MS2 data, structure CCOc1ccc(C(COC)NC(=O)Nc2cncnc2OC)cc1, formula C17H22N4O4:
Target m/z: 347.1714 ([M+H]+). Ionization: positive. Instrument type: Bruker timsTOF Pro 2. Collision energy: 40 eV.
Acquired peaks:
pk 179.1069 3 / pk 152.0459 83 / pk 147.0810 8 / pk 126.0666 100 / pk 121.0651 3 / pk 119.0860 4 / pk 119.0495 10 / pk 111.0193 17 / pk 99.0558 8 / pk 98.0717 5 / pk 91.0547 25
CCS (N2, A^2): 187.8
